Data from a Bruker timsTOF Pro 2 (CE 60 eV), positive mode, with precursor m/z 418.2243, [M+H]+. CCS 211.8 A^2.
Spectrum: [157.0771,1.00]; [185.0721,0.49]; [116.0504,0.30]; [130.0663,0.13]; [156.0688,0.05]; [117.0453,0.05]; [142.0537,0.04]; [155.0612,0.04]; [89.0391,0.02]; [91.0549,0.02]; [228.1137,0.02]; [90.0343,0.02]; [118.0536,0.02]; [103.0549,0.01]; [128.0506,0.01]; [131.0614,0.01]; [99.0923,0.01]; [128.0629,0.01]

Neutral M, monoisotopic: 417.2165. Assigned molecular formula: C24H27N5O2. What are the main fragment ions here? 185.0721 C11H9N2O+; 157.0771 C10H9N2+; 156.0688 C10H8N2+; 155.0612 C10H7N2+; 142.0537 C9H6N2+; 130.0663 C9H8N+; 116.0504 C8H6N+. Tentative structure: Cc1ccn(-c2cccc(C(=O)N3CCN(CC(=O)NCc4ccccc4)CC3)c2)n1.
